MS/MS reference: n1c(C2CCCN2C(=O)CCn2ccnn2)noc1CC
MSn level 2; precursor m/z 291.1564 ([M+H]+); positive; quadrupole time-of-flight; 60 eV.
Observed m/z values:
INTENSE (over 30%): 70.066, 78.034, 82.053, 95.061, 97.040
MODERATE (5 to 30%): 80.050, 82.030, 83.061, 84.057, 94.066, 96.081, 97.004
